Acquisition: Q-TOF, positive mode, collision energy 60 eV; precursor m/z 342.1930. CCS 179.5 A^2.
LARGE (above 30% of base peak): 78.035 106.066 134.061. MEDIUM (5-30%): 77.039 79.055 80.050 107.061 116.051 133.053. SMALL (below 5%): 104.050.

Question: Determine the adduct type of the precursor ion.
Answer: [M+H]+
Question: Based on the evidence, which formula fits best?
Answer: C18H23N5O2
Question: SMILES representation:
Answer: CCc1cnccc1C(=O)N1CCC(c2cc(O)nc(N(C)C)n2)C1
